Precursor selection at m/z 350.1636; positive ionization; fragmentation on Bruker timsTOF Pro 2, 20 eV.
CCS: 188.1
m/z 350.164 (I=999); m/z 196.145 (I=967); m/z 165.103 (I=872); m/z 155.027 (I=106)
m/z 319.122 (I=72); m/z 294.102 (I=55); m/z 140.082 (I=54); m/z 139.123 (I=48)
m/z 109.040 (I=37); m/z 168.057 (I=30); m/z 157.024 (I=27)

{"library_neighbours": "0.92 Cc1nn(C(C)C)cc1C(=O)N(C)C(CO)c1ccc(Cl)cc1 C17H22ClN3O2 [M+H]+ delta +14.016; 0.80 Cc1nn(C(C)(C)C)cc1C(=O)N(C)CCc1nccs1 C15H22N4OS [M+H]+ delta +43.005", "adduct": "[M+H]+", "formula": "C18H24ClN3O2", "fragments": "319.122 C17H20ClN2O2+; 294.102 C14H17ClN3O2+; 196.145 C10H18N3O+; 165.103 C9H13N2O+; 155.027 C8H8ClO+", "neutral_losses": "CH5N (methylamine) to 319.122, C4H8 (butene) to 294.102", "groups": "amide, alcohol, benzene ring, pyrazole, aryl chloride", "smiles": "c1(C(=O)N(C)C(CO)c2ccc(Cl)cc2)cnn(CC(C)C)c1C"}
